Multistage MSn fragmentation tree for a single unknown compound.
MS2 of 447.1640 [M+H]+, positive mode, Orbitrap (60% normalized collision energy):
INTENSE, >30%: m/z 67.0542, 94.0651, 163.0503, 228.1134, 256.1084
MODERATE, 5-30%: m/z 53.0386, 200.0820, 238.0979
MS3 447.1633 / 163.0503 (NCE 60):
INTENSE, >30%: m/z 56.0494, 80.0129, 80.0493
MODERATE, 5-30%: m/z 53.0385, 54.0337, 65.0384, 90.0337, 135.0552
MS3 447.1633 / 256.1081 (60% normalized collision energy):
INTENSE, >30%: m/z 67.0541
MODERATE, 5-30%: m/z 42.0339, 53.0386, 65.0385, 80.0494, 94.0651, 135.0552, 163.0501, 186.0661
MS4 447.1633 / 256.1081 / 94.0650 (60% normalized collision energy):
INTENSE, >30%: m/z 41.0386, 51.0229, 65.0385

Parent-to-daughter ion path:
C22H22F3N4O3+, minus C8H8F3NO gives C14H14N3O2+, minus C8H6N2O2 gives C6H8N+
- Molecular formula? C22H21F3N4O3
- In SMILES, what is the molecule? COc1ccc(C(F)(F)F)cc1NC(=O)C1CCCN(c2ccc(-c3ccco3)nn2)C1
